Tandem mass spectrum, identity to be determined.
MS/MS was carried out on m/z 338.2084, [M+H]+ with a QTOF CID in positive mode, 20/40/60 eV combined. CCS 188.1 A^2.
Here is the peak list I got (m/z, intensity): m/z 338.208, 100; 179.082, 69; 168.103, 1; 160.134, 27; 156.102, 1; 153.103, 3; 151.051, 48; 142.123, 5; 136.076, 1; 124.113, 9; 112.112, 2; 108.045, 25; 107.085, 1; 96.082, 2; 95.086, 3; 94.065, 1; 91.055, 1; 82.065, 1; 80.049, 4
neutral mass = 337.2002
precursor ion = C17H28N3O4+
fragments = 179.082 C9H11N2O2+; 160.134 C8H18NO2+; 151.051 C7H7N2O2+
formula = C17H27N3O4
rdbe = 6
groups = alcohol, urea, pyridine, pyrrolidine
name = (3R,4S)-N-(5-ethoxy-6-methylpyridin-2-yl)-3,4-bis(hydroxymethyl)-3,4-dimethylpyrrolidine-1-carboxamide
smiles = CCOc1ccc(NC(=O)N2CC(C)(CO)C(C)(CO)C2)nc1C
